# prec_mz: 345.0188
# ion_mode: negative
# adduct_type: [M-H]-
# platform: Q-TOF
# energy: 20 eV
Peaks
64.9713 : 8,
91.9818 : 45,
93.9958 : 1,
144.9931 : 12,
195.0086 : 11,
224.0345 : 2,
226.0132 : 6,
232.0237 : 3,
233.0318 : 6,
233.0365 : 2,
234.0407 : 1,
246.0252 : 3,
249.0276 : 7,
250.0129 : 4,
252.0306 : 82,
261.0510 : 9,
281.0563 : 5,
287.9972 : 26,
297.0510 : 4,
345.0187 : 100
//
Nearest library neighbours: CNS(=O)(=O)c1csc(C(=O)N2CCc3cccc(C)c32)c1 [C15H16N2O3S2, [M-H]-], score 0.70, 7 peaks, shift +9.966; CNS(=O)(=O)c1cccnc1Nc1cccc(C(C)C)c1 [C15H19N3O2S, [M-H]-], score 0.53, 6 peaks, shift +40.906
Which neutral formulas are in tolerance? C13H12F2N2O3S2 (+1.0 ppm), C24H7FS (+2.4 ppm), C8H10F3N4O6P (-8.5 ppm); 141 CHNOPSFCl formulas within 10 ppm
What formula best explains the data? C13H12F2N2O3S2
Which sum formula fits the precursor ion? C13H11F2N2O3S2-
Fragment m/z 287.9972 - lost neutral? C2H3NO
Elucidated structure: CNS(=O)(=O)c1csc(C(=O)N(C)c2ccc(F)c(F)c2)c1
